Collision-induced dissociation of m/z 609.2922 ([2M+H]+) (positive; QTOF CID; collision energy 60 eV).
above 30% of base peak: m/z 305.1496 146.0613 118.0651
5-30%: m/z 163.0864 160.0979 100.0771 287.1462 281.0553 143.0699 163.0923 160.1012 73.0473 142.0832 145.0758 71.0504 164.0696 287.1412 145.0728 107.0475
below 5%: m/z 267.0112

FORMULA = C16H20N2O4
SMILES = O=C(O)CC1(NC(=O)C2CC2c2cccnc2)CCCOC1
NAME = rac-2-{3-[(1R,2R)-2-(pyridin-3-yl)cyclopropaneamido]oxan-3-yl}acetic acid
